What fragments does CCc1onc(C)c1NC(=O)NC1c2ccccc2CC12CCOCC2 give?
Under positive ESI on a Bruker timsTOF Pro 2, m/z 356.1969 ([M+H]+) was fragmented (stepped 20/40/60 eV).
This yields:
(115.055, 90);(117.071, 80);(127.055, 66);(128.063, 395);
(129.070, 182);(131.086, 126);(141.070, 223);(143.086, 999);
(153.070, 59);(154.078, 145);(169.102, 234);(187.113, 824)
Ion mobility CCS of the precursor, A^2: 182.8
